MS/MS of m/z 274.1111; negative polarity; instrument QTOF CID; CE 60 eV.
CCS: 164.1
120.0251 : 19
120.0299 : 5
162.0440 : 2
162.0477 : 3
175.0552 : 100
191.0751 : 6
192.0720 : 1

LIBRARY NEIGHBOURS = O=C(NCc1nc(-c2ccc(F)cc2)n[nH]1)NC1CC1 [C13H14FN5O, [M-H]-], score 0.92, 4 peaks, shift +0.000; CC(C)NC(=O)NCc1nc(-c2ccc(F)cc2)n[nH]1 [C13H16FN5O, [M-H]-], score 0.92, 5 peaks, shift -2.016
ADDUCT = [M-H]-
FORMULA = C13H14FN5O
FRAGMENTS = 191.0751 C9H8FN4-; 120.0299 C4H2N5-
SMILES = C=CCNC(=O)NCc1nc(-c2ccc(F)cc2)n[nH]1
